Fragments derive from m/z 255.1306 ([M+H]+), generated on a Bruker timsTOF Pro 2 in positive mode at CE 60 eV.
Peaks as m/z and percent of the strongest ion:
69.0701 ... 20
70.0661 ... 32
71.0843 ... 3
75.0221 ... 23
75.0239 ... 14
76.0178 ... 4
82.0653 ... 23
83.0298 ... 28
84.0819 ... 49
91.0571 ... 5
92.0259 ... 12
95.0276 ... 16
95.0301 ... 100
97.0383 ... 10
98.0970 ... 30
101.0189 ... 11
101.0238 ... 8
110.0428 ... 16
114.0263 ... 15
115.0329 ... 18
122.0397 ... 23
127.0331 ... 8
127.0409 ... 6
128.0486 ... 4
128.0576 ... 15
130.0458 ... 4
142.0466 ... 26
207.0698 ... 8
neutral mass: 254.1231
formula: C13H16F2N2O
rdbe: 6
smiles: NCC1CCN(C(=O)Cc2cccc(F)c2F)C1
name: 1-[3-(aminomethyl)pyrrolidin-1-yl]-2-(2,3-difluorophenyl)ethan-1-one
